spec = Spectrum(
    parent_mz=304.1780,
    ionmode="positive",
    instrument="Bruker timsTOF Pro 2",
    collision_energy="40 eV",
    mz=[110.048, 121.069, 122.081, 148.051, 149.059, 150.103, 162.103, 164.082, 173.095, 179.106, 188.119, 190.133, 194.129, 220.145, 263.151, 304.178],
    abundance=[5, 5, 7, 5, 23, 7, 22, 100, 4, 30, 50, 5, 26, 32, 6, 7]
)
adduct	[M+H]+
formula	C15H21N5O2
smiles	COC1CC(c2nnc(C)o2)N(c2ccnc(C(C)C)n2)C1
